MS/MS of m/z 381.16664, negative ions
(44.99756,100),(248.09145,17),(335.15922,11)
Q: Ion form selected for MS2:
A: [M+HCOO]-
Q: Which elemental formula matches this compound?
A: C17H24N2O5
Q: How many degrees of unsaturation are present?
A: 7
Q: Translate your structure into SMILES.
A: COCCN1CC(C(=O)NCc2cc(OC)ccc2OC)CC1=O
Q: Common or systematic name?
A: N-(2,5-DIMETHOXYBENZYL)-1-(2-METHOXYETHYL)-5-OXO-3-PYRROLIDINECARBOXAMIDE
Q: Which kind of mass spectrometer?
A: Orbitrap ID-X, MSn scans merged into one pseudo-MS2
Q: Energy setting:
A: merged NCE 15/20/40/60
